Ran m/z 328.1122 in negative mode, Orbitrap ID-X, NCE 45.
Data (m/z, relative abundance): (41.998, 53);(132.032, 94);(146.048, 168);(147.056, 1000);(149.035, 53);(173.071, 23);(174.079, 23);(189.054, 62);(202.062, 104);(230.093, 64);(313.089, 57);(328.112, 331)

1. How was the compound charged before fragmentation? [M-H]-
2. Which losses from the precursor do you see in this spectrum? CH3 (a methyl radical) to 313.089
3. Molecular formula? C17H19N3O2S
4. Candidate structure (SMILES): [nH]1c(=O)n(C)c2cc(C(=O)NCC(C)Cc3cccs3)ccc12
